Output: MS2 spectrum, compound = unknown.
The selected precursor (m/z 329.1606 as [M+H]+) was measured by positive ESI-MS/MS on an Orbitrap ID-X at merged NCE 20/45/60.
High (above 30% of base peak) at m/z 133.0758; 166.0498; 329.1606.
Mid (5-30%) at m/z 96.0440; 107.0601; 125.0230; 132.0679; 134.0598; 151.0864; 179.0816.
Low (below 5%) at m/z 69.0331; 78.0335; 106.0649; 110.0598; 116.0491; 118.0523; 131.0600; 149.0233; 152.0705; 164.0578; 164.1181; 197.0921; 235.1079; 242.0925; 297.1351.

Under [M+H]+, neutral M equals 329.1606 - 1.0073 = 328.1533 Da.
23 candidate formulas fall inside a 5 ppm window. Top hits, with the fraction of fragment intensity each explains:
C17H20N4O3 -0.7 ppm, 100%
C10H20N10OS -2.8 ppm, 95%
C14H21FN4O4 -4.1 ppm, 99%
Going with C17H20N4O3 here - most fragments fit it, -0.7 ppm off, RDBE 10.
Consistent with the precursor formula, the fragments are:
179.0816 C9H11N2O2+, loss of C8H10N2O
166.0498 C8H8NO3+, loss of C9H13N3
151.0864 C8H11N2O+, loss of C9H10N2O2
133.0758 C8H9N2+, loss of C9H12N2O3
132.0679 C8H8N2+, loss of C9H13N2O3
107.0601 C6H7N2+, loss of C11H14N2O3
96.0440 C5H6NO+, loss of C12H15N3O2
Product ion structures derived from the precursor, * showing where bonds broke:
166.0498 *C(=O)c1cn(C)c(=O)cc1OC
133.0758 *C1CN(c2ccccn2)C1
132.0679 *C1CN(c2ccccn2)C1
The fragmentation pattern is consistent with N(C)(C(=O)c1cn(C)c(=O)cc1OC)C1CN(c2ccccn2)C1, formula C17H20N4O3.
